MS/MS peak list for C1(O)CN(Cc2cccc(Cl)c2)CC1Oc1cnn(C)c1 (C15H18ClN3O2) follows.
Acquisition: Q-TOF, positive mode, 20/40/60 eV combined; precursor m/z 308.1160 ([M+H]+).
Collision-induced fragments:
89.039 (8)
99.000 (5)
125.016 (100)
154.043 (8)
194.074 (5)
210.069 (3)
223.065 (3)
308.116 (80)
